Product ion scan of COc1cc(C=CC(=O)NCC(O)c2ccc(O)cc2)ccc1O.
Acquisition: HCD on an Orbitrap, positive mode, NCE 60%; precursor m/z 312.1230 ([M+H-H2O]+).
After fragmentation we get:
strong (>30%): 89.0383 117.0332 145.0283
medium (5-30%): 134.0360 149.0596 177.0546
weak (<5%): 106.0411 135.0438
